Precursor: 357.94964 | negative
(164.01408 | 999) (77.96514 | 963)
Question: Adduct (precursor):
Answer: [M-H]-
Question: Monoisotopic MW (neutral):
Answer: 358.9568
Question: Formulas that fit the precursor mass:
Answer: C9H11Cl2N3O4S2 (+0.3 ppm), C11H5NO11S (-3.9 ppm), C13H8ClFNO4PS (-4.2 ppm); 46 CHNOPSFCl formulas within 5 ppm
Question: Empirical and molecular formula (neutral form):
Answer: C9H11Cl2N3O4S2
Question: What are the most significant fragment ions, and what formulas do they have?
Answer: 77.96514 NO2S-
Question: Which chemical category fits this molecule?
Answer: Organoheterocyclic compounds > Thiadiazines > Benzothiadiazines
Question: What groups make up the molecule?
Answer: aniline nitrogen; sulfonamide; benzene ring; aryl chloride
Question: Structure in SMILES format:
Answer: CN1C(CCl)Nc2cc(Cl)c(S(N)(=O)=O)cc2S1(=O)=O
Question: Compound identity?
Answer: methyclothiazide
Question: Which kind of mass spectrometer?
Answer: Orbitrap ID-X
Question: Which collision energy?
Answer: NCE 60%
